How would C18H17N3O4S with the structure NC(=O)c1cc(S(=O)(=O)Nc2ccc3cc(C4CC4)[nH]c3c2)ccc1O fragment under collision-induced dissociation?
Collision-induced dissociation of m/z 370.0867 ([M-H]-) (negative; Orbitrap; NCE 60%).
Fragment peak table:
[41.9981, 0.15] CNO-, [84.0088, 0.04], [91.0186, 0.05] C6H3O-, [93.0343, 0.09] C6H5O-, [95.0135, 0.03], [118.0297, 0.22] C7H4NO-, [119.0137, 0.12] C7H3O2-, [123.0086, 0.03], [135.0325, 0.65] C7H5NO2-, [136.0403, 1.00] C7H6NO2-, [138.0195, 0.14], [151.0275, 0.14], [182.9757, 0.05] C7H3O4S-, [200.0022, 0.03] C7H6NO4S-
